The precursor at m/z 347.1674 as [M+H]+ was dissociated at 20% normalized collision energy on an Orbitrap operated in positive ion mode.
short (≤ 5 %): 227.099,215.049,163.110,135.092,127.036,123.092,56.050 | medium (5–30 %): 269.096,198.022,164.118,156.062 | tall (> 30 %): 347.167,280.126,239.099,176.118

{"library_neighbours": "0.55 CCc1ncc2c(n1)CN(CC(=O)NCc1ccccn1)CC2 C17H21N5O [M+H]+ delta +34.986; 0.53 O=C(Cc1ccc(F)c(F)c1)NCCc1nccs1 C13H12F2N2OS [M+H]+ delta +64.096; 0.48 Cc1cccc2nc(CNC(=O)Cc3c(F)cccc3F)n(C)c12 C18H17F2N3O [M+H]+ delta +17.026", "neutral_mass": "346.1605", "formula": "C18H20F2N4O", "smiles": "c1(F)cc(F)cc(CNC(=O)CN2CCn3nc(C4CC4)cc3C2)c1"}
